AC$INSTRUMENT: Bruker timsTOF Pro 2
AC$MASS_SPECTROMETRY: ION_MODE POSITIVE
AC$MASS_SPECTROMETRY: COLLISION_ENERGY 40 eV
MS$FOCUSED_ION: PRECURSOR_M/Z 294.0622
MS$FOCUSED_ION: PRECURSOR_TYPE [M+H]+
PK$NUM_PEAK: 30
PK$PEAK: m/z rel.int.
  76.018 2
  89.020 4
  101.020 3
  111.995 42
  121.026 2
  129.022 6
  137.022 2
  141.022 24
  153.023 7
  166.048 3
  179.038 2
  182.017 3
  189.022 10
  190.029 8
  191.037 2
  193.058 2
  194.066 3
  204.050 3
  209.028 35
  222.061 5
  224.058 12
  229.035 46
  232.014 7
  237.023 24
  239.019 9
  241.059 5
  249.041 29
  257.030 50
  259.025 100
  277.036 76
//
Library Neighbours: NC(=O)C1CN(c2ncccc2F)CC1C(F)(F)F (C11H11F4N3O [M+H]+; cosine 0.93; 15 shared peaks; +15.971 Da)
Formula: C11H11ClF3N3O
Fragments: 277.036 C11H9ClF3N2O+; 259.025 C11H7ClF3N2+; 257.030 C11H8ClF2N2O+; 249.041 C10H9ClF3N2+; 237.023 C11H7ClFN2O+; 224.058 C10H11ClN3O+; 209.028 C10H7ClFN2+; 190.029 C10H7ClN2+
Smiles: NC(=O)C1CN(c2ncccc2Cl)CC1C(F)(F)F
